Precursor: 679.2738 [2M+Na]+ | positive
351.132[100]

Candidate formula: C18H20N2O4. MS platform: Bruker timsTOF Pro 2. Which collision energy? 40 eV. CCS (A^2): 247.8.
